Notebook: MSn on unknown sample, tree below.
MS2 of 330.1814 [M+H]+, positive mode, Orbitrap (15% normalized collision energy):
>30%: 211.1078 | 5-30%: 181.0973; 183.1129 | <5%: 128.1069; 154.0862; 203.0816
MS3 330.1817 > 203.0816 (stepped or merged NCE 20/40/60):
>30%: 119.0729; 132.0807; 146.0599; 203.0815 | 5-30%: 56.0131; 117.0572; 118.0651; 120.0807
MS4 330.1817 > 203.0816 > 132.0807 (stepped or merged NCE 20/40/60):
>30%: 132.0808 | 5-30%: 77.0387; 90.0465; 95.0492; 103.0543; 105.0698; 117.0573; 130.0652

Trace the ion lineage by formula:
C18H24N3O3+ -(C7H13NO)-> C11H11N2O2+ -(C2HNO2)-> C9H10N+
Q: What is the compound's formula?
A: C18H23N3O3
Q: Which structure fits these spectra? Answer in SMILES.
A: O=C(NCC(=O)N1CCc2ccccc21)N1CCC2(CCO2)CC1
